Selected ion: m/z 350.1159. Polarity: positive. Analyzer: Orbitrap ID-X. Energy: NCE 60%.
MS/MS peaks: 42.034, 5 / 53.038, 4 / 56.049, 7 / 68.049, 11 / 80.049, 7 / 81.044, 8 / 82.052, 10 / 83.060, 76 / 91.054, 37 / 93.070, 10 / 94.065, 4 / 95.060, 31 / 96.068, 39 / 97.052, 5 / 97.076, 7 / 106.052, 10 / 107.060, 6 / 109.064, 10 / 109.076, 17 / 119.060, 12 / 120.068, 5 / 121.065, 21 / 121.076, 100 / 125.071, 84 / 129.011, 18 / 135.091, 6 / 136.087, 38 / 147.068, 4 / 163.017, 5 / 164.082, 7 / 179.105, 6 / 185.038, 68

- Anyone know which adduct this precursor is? [M+H]+
- Write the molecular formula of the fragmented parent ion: C16H20N3O4S+
- Suggest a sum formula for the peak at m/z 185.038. C7H9N2O2S+
- Formula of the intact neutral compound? C16H19N3O4S
- Top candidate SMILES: Cc1ccccc1OCC(=O)N1CC(S(=O)(=O)c2nccn2C)C1
